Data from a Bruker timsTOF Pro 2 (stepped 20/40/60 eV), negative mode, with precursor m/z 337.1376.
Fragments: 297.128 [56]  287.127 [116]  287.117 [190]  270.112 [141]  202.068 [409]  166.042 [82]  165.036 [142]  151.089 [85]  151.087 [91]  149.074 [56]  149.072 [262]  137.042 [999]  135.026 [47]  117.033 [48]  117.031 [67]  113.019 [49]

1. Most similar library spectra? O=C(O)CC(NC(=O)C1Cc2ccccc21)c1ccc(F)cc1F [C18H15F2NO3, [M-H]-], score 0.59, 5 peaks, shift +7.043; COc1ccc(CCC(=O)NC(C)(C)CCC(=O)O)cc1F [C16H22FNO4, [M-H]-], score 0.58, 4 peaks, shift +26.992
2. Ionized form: [M-H]-
3. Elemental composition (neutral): C17H20F2N2O3
4. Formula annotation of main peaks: 287.117 C16H16FN2O2-; 151.087 C8H11N2O-; 149.072 C8H9N2O-
5. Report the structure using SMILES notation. CC(C)N1C(=O)CCC1C(=O)NC1(c2c(F)cccc2F)COC1
